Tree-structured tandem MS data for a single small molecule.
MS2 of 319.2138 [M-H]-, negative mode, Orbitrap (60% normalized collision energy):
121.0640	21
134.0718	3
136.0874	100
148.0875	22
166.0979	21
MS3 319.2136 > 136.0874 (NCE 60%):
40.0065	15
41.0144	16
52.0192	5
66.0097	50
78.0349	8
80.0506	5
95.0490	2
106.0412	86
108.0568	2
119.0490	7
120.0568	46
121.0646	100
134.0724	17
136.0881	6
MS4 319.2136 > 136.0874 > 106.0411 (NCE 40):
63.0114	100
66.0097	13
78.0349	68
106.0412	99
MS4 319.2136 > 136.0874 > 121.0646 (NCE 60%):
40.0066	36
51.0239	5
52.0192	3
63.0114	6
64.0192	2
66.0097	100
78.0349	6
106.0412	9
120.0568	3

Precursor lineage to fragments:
C17H27N4O2- -(C10H17NO2)-> C7H10N3- -(C2H6)-> C5H4N3-
C17H27N4O2- -(C10H17NO2)-> C7H10N3- -(CH3)-> C6H7N3-
{"formula": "C17H28N4O2", "smiles": "O=C(Cc1nc(C2CCOCC2)n[nH]1)NCCCC1CCCC1", "name": "N-(3-cyclopentylpropyl)-2-[5-(oxan-4-yl)-4H-1,2,4-triazol-3-yl]acetamide"}
